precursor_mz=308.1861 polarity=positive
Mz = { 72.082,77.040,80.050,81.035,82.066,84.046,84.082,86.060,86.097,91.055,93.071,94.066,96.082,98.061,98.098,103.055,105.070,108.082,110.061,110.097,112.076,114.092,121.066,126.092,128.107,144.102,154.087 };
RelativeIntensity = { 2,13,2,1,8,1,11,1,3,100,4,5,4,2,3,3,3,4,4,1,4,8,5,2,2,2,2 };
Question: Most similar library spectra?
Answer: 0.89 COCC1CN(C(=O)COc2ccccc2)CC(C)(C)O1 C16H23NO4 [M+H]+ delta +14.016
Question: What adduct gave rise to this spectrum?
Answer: [M+H]+
Question: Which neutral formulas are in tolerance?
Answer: C17H25NO4 (+1.5 ppm), C15H27F2NOS (+2.2 ppm), C15H30FNS2 (-5.0 ppm), C10H22FN7O3 (+6.5 ppm); 15 CHNOPSFCl formulas within 10 ppm
Question: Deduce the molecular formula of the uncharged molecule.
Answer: C17H25NO4
Question: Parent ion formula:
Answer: C17H26NO4+
Question: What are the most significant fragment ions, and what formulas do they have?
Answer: 91.055 C7H7+, 84.082 C5H10N+, 77.040 C6H5+
Question: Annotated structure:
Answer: C(OC)C1CN(C(=O)COc2cccc(C)c2)CC(C)(C)O1
Question: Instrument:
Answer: Bruker timsTOF Pro 2
Question: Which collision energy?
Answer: 60 eV
Question: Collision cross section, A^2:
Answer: 179.9
